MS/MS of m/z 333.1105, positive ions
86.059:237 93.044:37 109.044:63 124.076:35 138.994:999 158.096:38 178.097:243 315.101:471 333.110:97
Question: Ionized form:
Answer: [M+H]+
Question: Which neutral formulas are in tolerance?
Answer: C14H18F6S (-0.4 ppm), C16H17ClN4O2 (-2.3 ppm), C17H12N6O2 (+3.2 ppm), C9H22ClN4O5P (+4.8 ppm); 43 CHNOPSFCl formulas within 5 ppm
Question: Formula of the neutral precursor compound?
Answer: C16H17ClN4O2
Question: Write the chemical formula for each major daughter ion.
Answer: 315.101 C16H16ClN4O+, 124.076 C7H10NO+, 93.044 C5H5N2+, 86.059 C4H8NO+
Question: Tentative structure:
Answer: C1(C(=O)NC2CC2)CN(c2cnc3cc(Cl)ccc3n2)CCO1
Question: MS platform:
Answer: Orbitrap ID-X
Question: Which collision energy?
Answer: NCE 45%
